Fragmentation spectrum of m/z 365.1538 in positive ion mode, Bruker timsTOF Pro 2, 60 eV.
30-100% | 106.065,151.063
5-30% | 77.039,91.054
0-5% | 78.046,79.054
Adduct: [M+NH4]+
Formula: C18H21NO4S
Fragments: 151.063 C8H9NO2+, 106.065 C7H8N+, 91.054 C7H7+, 79.054 C6H7+, 78.046 C6H6+, 77.039 C6H5+
Diagnostic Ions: 91.054 = benzyl/tropylium; 77.039 = phenyl
Smiles: CC(C)(C)c1ccccc1S(=O)(=O)Nc1cccc(CC(=O)O)c1
Name: 2-[3-(2-tert-butylbenzenesulfonamido)phenyl]acetic acid
